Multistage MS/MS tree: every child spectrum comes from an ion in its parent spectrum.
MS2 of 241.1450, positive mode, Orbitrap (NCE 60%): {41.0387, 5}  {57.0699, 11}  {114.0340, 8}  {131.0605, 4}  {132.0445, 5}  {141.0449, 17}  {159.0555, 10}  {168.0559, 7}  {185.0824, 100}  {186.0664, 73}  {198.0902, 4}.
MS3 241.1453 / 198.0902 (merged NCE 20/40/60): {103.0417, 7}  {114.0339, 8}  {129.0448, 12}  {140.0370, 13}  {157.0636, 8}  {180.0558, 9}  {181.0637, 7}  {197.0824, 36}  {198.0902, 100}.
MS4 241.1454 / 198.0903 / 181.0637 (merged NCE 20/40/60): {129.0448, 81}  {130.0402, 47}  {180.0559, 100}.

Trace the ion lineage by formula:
C14H17N4+, minus C3H7 gives C11H10N4+, minus H3N gives C11H7N3+
Q: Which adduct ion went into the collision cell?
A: [M+H]+
Q: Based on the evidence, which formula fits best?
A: C14H16N4
Q: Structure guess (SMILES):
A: CC(C)Cn1cnc2c(N)nc3ccccc3c21
Q: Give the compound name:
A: Imiquimod
